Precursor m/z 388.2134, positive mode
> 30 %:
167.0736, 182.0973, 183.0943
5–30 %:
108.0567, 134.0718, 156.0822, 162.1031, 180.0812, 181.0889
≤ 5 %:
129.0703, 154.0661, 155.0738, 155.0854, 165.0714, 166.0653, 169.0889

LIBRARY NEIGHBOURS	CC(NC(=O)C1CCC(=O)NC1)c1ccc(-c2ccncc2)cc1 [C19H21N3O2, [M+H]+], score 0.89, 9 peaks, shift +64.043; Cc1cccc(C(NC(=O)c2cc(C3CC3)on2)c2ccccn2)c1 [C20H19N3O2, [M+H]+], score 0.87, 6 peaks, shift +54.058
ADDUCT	[M+H]+
CANDIDATE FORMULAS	C23H25N5O (+0.6 ppm), C17H32F3NO3S (+1.6 ppm), C13H31F2N7S2 (+2.8 ppm), C17H29F4NO4 (+7.4 ppm); 55 CHNOPSFCl formulas within 10 ppm
FORMULA	C23H25N5O
RDBE	14
GROUPS	amide, benzene ring, pyridine, piperidine
SMILES	c1cnc(N2CCC(C(=O)NC(C)c3ccc(-c4ccncc4)cc3)CC2)cn1
NAME	1-(pyrazin-2-yl)-N-{1-[4-(pyridin-4-yl)phenyl]ethyl}piperidine-4-carboxamide
INSTRUMENT	Bruker timsTOF Pro 2
COLLISION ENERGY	60 eV
CCS	195.5
